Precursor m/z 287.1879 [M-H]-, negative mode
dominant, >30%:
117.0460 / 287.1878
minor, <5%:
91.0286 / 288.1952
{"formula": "C16H24N4O", "rdbe": "7", "groups": "amide, tertiary amine, pyridine, imidazole", "smiles": "CC(C)CC(CN(C)C)NC(=O)c1ccc2nccn2c1", "name": "N-[1-(dimethylamino)-4-methylpentan-2-yl]imidazo[1,2-a]pyridine-6-carboxamide", "instrument": "Bruker timsTOF Pro 2", "collision_energy": "stepped 20/40/60 eV", "ccs": "177.7"}
